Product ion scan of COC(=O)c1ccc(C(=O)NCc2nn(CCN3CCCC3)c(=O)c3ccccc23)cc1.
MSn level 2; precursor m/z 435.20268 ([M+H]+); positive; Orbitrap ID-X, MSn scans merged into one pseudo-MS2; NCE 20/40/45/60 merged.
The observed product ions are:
above 30% of base peak: 63.02278,74.01496 [C6H2+],75.02280 [C6H3+],104.04930 [C7H6N+],118.05235 [C7H6N2+],119.01258 [C7H3O2+],132.04422 [C8H6NO+],145.06329 [C8H7N3+],163.03881 [C9H7O3+],185.07078 [C11H9N2O+],201.08953 [C11H11N3O+],364.12886 [C20H18N3O4+],435.20415 [C24H27N4O4+]
5-30%: 77.03844 [C6H5+],91.01767 [C6H3O+],103.01768 [C7H3O+],157.07589 [C10H9N2+],158.05988 [C10H8NO+],163.05004,172.08684 [C10H10N3+]
